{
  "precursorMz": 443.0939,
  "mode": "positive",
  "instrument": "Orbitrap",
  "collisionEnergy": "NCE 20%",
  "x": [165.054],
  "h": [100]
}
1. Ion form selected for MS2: [M+H]+
2. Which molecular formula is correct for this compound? C21H19ClN4O3S
3. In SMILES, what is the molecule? COc1cccc(C(=O)N(CCn2cccn2)c2nc3c(Cl)cccc3s2)c1OC
